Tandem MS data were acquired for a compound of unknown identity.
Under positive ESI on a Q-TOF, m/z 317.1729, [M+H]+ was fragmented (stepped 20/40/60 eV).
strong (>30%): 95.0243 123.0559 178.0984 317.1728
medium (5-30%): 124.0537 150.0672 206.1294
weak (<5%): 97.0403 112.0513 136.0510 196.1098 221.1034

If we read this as [M+H]+, the neutral should be 317.1729 - 1.0073 = 316.1656 Da.
33 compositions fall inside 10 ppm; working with C15H20N6O2 (+2.7 ppm; RDBE 9).
Peak-by-peak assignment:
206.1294 C11H16N3O+, loss of C4H5N3O
178.0984 C9H12N3O+, loss of C6H9N3O
150.0672 C7H8N3O+, loss of C8H13N3O
123.0559 C6H7N2O+, loss of C9H14N4O
95.0243 C4H3N2O+, loss of C11H18N4O
These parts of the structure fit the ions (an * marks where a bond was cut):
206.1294 *CCCC(C*)NC(=O)c1cnn(CC)c1
178.0984 *C1CCCN(c2ncc[nH]c2=O)C1
123.0559 *C(=O)c1cnn(CC)c1
95.0243 *c1ncc[nH]c1=O
The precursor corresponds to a C15H20N6O2 species with structure c1(N2CCCC(NC(=O)c3cnn(CC)c3)C2)ncc[nH]c1=O.
